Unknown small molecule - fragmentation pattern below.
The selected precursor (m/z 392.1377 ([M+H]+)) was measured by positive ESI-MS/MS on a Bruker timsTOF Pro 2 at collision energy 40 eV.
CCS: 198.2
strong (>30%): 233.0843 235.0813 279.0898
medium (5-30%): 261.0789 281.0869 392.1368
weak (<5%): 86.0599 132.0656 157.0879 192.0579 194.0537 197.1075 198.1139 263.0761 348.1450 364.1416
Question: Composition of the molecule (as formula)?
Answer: C19H22ClN3O4
Question: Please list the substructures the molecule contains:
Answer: carboxylic acid, amide, benzene ring, morpholine, pyrazole, aryl chloride
Question: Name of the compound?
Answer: 4-{2-[1-(3-chloro-4-methylphenyl)-3,5-dimethyl-1H-pyrazol-4-yl]acetyl}morpholine-3-carboxylic acid
Question: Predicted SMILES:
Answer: Cc1ccc(-n2nc(C)c(CC(=O)N3CCOCC3C(=O)O)c2C)cc1Cl
